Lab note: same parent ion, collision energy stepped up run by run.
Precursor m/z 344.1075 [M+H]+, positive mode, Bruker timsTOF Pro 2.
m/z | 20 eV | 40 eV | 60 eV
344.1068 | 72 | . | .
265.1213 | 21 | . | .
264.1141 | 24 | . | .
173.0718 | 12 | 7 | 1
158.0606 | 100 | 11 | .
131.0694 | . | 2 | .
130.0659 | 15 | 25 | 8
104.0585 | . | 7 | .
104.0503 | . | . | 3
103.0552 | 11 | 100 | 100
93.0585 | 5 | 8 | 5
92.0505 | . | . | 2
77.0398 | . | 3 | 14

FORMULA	C17H17N3O3S
SMILES	CS(=O)(=O)N(Cc1ccccn1)Cc1coc(-c2ccccc2)n1
NAME	N-[(2-phenyl-1,3-oxazol-4-yl)methyl]-N-[(pyridin-2-yl)methyl]methanesulfonamide
